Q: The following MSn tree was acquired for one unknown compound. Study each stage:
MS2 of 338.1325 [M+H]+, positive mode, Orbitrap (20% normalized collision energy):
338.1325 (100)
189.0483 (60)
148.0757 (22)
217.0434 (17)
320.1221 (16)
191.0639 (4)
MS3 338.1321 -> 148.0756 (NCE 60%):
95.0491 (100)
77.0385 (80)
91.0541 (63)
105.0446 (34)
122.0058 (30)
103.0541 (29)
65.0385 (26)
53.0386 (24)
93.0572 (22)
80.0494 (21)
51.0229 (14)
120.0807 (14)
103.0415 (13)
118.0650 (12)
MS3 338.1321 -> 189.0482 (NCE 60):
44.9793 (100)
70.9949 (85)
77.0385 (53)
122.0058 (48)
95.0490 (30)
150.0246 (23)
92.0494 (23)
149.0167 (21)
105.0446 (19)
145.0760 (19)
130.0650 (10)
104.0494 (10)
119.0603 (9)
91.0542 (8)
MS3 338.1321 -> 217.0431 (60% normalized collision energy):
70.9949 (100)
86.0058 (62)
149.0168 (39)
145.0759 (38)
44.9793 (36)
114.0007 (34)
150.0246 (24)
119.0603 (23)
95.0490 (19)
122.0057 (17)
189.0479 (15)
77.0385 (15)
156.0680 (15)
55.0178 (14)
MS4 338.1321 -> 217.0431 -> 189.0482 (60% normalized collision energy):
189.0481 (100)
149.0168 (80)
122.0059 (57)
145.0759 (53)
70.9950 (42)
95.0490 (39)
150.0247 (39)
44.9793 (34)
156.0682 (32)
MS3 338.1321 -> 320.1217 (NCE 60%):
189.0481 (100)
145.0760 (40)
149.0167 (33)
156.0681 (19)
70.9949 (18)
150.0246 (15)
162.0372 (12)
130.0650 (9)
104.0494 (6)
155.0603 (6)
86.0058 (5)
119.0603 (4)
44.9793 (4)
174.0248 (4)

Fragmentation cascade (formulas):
C19H20N3OS+ -(C10H10N2S)-> C9H10NO+
C19H20N3OS+ -(C9H11NO)-> C10H9N2S+
C19H20N3OS+ -(C8H11N)-> C11H9N2OS+ -(CO)-> C10H9N2S+
C19H20N3OS+ -(H2O)-> C19H18N3S+
FORMULA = C19H19N3OS
SMILES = C(C(=O)Nc1cccc(C)c1C)c1csc(Nc2ccccc2)n1
